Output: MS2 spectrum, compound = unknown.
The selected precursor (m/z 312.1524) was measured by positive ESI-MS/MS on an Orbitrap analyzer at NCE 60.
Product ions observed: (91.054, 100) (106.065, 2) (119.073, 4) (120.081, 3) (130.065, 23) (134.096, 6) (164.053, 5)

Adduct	[M+H]+
Formula	C18H21N3S
Smiles	CCc1ccccc1N1CN(Cc2ccccc2)CNC1=S
